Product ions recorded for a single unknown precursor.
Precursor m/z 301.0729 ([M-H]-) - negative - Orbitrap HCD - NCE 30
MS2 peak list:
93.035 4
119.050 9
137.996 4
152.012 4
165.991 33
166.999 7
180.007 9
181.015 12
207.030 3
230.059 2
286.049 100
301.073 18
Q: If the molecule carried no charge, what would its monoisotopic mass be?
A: 302.0790
Q: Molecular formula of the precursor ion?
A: C16H13O6-
Q: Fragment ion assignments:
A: 286.049 C15H10O6-, 181.015 C8H5O5-, 180.007 C8H4O5-, 166.999 C7H3O5-, 165.991 C7H2O5-, 152.012 C7H4O4-, 119.050 C8H7O-, 93.035 C6H5O-
Q: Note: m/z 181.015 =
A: C8H5O5-
Q: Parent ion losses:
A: CH3 (a methyl radical) to 286.049
Q: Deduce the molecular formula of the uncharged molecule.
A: C16H14O6
Q: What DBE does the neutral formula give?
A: 10
Q: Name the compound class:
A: Phenylpropanoids and polyketides / Flavonoids
Q: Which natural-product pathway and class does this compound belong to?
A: Shikimates and Phenylpropanoids > Flavonoids
Q: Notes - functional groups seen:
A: ketone, phenol, methoxy, benzene ring
Q: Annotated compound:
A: 6-Methoxynaringenin
Q: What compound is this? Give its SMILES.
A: COc1c(O)cc2c(c1O)C(=O)CC(c1ccc(O)cc1)O2
